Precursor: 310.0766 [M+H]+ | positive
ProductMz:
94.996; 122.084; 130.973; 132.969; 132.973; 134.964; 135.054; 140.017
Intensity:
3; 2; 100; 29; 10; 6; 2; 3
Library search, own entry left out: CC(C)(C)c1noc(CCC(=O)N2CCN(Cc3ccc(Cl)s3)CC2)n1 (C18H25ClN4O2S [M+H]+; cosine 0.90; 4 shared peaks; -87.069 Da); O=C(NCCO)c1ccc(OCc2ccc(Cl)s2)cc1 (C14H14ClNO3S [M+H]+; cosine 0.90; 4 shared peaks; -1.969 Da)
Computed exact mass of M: 309.0703
Composition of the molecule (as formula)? C14H16ClN3OS
Proposed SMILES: CCN(Cc1ccc(Cl)s1)C(=O)c1cc(C2CC2)[nH]n1
Instrument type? Bruker timsTOF Pro 2
CE: 40 eV
CCS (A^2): 253.9
